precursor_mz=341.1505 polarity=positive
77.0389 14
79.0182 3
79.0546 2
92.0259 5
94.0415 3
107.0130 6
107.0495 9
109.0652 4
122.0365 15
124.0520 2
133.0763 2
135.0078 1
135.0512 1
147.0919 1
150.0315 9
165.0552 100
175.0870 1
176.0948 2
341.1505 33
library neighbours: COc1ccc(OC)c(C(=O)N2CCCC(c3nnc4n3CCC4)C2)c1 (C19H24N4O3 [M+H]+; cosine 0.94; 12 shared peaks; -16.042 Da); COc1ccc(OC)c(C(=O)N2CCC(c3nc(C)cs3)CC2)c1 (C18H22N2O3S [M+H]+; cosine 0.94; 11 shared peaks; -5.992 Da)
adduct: [M+H]+
formula: C19H20N2O4
fragments: 165.0552 C9H9O3+, 150.0315 C8H6O3+, 122.0365 C7H6O2+, 109.0652 C7H9O+, 107.0495 C7H7O+, 94.0415 C6H6O+, 92.0259 C6H4O+, 77.0389 C6H5+
rdbe: 11
smiles: COc1ccc(OC)c(C(=O)Nc2ccc3c(c2)CCC(=O)N3C)c1
instrument: Bruker timsTOF Pro 2
collision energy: stepped 20/40/60 eV
ccs: 187.2
